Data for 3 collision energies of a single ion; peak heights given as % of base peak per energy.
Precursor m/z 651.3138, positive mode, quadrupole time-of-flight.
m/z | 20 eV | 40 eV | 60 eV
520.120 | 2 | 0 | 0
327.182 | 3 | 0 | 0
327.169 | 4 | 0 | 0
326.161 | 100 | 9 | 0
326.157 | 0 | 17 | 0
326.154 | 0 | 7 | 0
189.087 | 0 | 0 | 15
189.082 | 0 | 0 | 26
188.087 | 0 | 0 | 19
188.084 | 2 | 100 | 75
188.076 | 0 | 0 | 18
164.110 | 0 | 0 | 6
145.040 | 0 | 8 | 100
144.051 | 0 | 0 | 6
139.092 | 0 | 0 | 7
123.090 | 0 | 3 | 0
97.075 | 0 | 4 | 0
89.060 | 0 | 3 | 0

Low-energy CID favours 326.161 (C17H20N5O2+), whereas high-energy CID favours 145.040 (C8H5N2O+).
What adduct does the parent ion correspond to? [2M+H]+. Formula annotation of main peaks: 326.161 C17H20N5O2+, 188.084 C10H10N3O+, 145.040 C8H5N2O+. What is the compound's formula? C17H19N5O2. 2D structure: Cc1n[nH]c(C)c1C1COCCN1C(=O)c1cccc2cn[nH]c12.
